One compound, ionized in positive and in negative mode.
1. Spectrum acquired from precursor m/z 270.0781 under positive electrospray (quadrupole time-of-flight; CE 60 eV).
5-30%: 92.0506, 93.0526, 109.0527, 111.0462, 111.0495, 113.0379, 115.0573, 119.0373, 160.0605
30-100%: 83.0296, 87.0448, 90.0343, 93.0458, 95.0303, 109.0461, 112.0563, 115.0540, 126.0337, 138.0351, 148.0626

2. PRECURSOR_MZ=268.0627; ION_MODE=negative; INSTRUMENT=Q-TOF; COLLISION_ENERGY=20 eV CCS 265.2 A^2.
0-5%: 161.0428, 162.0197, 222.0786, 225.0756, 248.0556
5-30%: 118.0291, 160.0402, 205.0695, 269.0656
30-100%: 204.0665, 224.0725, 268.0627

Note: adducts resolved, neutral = 269.0708 from 270.0781 as [M+H]+, 269.0700 from 268.0627 as [M-H]-.
{"formula": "C12H12FNO5", "fragments": "from the [M+H]+ precursor, 138.0351 C7H5FNO+; 112.0563 C6H7FN+; 109.0461 C7H6F+; 95.0303 C6H4F+; 90.0343 C6H4N+", "smiles": "O=C(O)c1ccc(NC(=O)C2COCCO2)c(F)c1", "name": "4-(1,4-dioxane-2-amido)-3-fluorobenzoic acid"}
